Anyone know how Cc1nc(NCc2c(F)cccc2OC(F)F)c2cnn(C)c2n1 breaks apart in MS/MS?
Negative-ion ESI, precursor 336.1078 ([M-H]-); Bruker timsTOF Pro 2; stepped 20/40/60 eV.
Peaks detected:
296.094  3; 286.111  46; 266.103  2; 162.079  100; 147.056  4; 121.052  12; 111.025  4; 106.029  2
CCS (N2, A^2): 174.1
